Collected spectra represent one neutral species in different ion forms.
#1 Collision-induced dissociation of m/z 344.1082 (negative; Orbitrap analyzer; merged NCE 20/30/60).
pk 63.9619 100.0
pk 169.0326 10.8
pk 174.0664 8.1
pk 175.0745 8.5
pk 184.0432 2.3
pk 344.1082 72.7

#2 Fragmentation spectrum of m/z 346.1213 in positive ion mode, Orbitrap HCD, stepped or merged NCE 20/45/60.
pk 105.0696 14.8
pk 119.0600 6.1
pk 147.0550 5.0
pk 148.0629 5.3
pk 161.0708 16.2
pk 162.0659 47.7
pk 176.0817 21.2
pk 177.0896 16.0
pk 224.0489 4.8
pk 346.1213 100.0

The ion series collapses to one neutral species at 345.1155 from 344.1082 as [M-H]-; 345.1140 from 346.1213 as [M+H]+.
formula: C17H19N3O3S
fragments: from the [M+H]+ precursor, 177.0896 C9H11N3O+; 176.0817 C9H10N3O+; 162.0659 C8H8N3O+; 161.0708 C9H9N2O+; 105.0696 C8H9+
smiles: Cc1cccc(CS(=O)(=O)NCc2ccc(-c3ccnn3C)o2)c1
